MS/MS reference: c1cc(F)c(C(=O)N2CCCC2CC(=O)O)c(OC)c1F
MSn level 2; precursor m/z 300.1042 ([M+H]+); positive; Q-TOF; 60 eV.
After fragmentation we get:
strong (>30%): 128.008 [C6H2F2O+] 156.003 [C7H2F2O2+]
medium (5-30%): 95.030 100.013 [C5H2F2+] 113.021 [C6H3F2+] 171.026 [C8H5F2O2+]
weak (<5%): 99.005 [C5HF2+] 115.036 [C6H5F2+]
CCS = 158.8
